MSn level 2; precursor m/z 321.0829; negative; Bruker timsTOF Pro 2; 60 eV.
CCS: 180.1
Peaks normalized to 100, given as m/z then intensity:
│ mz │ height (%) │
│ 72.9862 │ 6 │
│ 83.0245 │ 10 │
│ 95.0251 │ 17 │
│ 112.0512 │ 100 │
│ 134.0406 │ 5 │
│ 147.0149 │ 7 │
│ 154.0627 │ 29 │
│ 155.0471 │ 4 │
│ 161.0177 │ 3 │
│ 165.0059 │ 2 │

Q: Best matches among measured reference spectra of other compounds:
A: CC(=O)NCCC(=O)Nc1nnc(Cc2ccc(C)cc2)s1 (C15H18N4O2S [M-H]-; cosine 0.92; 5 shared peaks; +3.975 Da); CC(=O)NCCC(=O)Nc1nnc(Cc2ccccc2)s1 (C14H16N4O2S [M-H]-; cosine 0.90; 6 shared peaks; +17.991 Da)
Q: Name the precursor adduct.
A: [M-H]-
Q: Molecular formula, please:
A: C14H15FN4O2S
Q: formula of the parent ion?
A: C14H14FN4O2S-
Q: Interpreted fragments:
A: 95.0251 C4H3N2O-, 83.0245 C3H3N2O-
Q: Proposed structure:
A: CC(=O)NCCC(=O)Nc1nnc(Cc2ccccc2F)s1
